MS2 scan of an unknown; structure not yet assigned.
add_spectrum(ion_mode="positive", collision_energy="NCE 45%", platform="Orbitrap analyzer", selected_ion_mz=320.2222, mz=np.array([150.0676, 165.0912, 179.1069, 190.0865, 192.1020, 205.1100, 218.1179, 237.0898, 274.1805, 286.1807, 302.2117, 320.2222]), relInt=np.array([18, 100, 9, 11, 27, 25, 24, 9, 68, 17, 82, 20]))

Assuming [M+H]+, subtracting the adduct gives 320.2222 - 1.0073 = 319.2149 Da for the neutral.
With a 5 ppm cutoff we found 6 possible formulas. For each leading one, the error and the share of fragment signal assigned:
C19H29NO3 +0.6 ppm, 93%
C12H29N7OS -1.6 ppm, 22%
C14H30ClN5O +3.2 ppm, 32%
C19H29NO3 (+0.6 ppm, RDBE 6) gives the best fit to the product ions.
How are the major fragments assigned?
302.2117 C19H28NO2+, loss of water (H2O)
274.1805 C17H24NO2+, loss of C2H6O
205.1100 C12H15NO2+, loss of C7H15O
192.1020 C11H14NO2+, loss of C8H16O
165.0912 C10H13O2+, loss of C9H17NO
So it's COc1cc2c(cc1OC)C1CC(O)C(CC(C)C)CN1CC2, which fits C19H29NO3.
